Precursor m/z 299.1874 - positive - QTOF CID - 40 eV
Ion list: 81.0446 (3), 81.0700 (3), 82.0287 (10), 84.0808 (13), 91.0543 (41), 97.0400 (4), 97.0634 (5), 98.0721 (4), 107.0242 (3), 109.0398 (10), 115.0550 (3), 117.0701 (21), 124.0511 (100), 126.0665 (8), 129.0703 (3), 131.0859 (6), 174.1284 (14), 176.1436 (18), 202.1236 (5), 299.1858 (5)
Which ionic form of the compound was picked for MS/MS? [M+H]+
Monoisotopic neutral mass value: 298.1794
Give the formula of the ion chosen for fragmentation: C17H23N4O+
Assign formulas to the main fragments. 124.0511 C5H6N3O+; 117.0701 C9H9+; 91.0543 C7H7+
What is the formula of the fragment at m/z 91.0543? C7H7+
Single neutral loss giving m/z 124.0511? C12H17N
What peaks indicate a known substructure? 91.0543 = benzyl/tropylium, 84.0808 = tetrahydropyridinium (piperidine type)
Empirical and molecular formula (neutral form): C17H22N4O
DBE: 9
Please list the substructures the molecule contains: amide; aniline nitrogen; benzene ring; piperidine; pyrazole
Can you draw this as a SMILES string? Cn1ncc(C(=O)N2CCCCC2Cc2ccccc2)c1N
